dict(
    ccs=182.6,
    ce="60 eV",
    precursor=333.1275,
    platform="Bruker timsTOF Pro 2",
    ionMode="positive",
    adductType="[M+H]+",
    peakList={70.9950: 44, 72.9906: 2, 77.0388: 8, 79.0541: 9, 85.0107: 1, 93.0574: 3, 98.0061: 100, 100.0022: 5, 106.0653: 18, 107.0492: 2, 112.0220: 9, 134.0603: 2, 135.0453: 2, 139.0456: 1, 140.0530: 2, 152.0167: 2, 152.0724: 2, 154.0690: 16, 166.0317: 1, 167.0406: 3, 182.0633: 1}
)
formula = C17H20N2O3S
smiles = Cc1ccc(C(=O)O)cc1NC(=O)Cc1csc(C(C)(C)C)n1
